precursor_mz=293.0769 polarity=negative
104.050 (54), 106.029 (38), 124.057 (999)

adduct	[M-H]-
candidate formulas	C14H15FN2O2S (+1.2 ppm), C11H19ClF4S (+3.3 ppm), C13H20ClFO2S (-5.0 ppm), C11H19O7P (-9.1 ppm); 48 CHNOPSFCl formulas within 10 ppm
formula	C14H15FN2O2S
fragments	124.057 C7H7FN-, 104.050 C7H6N-
smiles	Cc1cc(CSCC(=O)Nc2ccc(C)c(F)c2)on1
instrument	Bruker timsTOF Pro 2
collision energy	40 eV
ccs	176.9
